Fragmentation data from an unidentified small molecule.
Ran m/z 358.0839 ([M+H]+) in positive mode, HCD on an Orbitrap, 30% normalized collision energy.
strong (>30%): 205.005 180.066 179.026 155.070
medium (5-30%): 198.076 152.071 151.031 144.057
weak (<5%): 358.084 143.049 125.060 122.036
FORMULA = C19H16ClNO4
GROUPS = amide; methoxy; benzene ring; furan; aryl chloride
SMILES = COc1cc(NC(=O)c2ccc(-c3ccc(Cl)cc3)o2)cc(OC)c1
